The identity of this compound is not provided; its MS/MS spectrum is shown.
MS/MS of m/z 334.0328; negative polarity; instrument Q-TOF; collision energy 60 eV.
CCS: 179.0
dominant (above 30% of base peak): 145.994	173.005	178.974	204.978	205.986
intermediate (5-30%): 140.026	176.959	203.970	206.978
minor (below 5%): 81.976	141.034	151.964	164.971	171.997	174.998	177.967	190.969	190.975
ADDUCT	[M-H]-
NEUTRAL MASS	335.0398
FRAGMENTS	205.986 C8H4N3S2-; 203.970 C8H2N3S2-
FORMULA	C14H13N3O3S2
SMILES	O=C(COC1CCOC1)Nc1nc2ccc3scnc3c2s1
